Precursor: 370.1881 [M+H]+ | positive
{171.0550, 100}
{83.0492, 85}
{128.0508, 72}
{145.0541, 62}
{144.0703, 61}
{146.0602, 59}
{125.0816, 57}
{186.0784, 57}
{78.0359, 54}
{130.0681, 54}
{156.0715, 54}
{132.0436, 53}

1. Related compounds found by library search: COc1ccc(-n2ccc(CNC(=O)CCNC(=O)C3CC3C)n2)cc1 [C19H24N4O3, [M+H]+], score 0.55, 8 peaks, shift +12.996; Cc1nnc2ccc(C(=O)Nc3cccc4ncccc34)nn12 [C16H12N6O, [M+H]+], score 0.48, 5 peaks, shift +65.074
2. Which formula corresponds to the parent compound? C19H23N5O3
3. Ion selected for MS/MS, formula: C19H24N5O3+
4. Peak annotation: 186.0784 C9H8N5+, 144.0703 C9H8N2+, 128.0508 C9H6N+, 83.0492 C5H7O+, 78.0359 C5H4N+
5. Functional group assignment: lactam, methoxy, urea, benzene ring, pyrrolidine, pyrazole
6. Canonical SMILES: COc1ccc(-n2ccc(CNC(=O)N3CCC4(CNC(=O)C4)C3)n2)cc1
7. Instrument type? Bruker timsTOF Pro 2
8. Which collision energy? 60 eV
9. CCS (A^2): 193.3
